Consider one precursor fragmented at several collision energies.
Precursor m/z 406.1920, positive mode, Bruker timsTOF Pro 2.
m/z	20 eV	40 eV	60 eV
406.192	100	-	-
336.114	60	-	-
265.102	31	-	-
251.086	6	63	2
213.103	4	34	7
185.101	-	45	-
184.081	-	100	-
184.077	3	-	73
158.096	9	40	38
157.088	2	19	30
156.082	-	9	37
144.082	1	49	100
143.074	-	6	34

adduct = [M+H]+
fragments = 336.114 C14H18N5O3S+
formula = C19H27N5O3S
smiles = CCC(CC)NC(=O)c1nnn(-c2cccc3c2CCN(S(C)(=O)=O)C3)c1C
